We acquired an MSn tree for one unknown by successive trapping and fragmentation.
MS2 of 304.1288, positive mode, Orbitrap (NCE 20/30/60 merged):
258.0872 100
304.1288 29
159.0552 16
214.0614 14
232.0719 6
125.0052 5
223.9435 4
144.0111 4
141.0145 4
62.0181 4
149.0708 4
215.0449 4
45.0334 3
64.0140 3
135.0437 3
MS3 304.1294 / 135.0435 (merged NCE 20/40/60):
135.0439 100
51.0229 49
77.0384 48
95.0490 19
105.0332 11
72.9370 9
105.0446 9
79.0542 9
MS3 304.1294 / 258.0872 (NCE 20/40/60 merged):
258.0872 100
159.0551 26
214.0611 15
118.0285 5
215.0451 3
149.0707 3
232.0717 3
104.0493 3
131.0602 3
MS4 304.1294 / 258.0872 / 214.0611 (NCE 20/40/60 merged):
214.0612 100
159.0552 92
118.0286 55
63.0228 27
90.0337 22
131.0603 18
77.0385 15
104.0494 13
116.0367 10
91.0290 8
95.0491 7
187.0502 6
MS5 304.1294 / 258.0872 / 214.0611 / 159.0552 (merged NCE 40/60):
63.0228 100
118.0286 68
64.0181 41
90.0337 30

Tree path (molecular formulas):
C15H18N3O4+, minus C2H6O gives C13H12N3O3+, minus C2H4O gives C11H8N3O2+, minus C2HNO gives C9H7N2O+
Ionization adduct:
[M+H]+
Chemical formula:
C15H17N3O4
Identify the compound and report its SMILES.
CCOCCn1cnc2c(oc3nc(OC)cc(C)c32)c1=O
